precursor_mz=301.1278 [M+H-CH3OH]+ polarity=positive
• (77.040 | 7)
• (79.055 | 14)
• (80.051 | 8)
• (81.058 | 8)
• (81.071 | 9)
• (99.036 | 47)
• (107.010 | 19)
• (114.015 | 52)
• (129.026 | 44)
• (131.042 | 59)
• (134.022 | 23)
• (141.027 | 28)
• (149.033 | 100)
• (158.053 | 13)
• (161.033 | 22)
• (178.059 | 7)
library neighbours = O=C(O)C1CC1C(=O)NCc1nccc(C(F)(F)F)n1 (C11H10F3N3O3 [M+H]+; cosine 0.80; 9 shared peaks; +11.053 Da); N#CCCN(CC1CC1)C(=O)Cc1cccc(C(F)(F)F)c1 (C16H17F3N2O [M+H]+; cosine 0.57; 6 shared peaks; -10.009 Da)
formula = C14H19F3N4O2
smiles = COC(C)(CNC(=O)NCc1nccc(C(F)(F)F)n1)C1CC1
instrument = Bruker timsTOF Pro 2
collision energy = 60 eV
ccs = 162.6
